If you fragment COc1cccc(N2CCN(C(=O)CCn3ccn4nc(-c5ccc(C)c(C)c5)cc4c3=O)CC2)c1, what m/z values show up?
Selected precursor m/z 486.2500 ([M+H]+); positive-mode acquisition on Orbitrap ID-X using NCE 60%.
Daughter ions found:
mz = { 55.018, 124.076, 150.091, 162.091, 176.107, 191.118, 193.133, 204.102, 213.102, 240.113, 247.145, 252.113 };
intensity = { 16, 5, 7, 5, 2, 3, 15, 9, 3, 100, 2, 12 };
